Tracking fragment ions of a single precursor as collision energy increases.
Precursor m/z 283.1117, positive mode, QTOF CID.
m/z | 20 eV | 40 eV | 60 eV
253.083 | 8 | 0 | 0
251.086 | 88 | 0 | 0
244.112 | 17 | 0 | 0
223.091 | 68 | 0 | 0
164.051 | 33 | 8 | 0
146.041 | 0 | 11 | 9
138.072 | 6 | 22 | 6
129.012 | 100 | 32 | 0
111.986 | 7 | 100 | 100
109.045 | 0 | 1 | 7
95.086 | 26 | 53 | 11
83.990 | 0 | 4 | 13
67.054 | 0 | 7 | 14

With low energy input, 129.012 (C4H5N2OS+) is the prominent product ion; with high energy input, 111.986 (C4H2NOS+) is.
So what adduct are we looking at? [M+H]+. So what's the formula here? C13H18N2O3S. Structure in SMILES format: COC(=O)C1(CNC(=O)c2cscn2)CCCCC1.
